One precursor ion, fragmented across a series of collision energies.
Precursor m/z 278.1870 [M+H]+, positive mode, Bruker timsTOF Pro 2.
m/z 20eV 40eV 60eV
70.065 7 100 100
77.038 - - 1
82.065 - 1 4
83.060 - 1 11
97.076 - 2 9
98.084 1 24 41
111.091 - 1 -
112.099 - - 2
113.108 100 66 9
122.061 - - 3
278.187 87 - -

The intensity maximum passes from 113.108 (C6H13N2+) at low energy to 70.065 (C4H8N+) at high energy.
{"fragments": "113.108 C6H13N2+, 98.084 C5H10N2+, 83.060 C4H7N2+, 70.065 C4H8N+", "formula": "C15H23N3O2", "smiles": "CCOc1ccc(NC(=O)CN2CCN(C)CC2)cc1"}
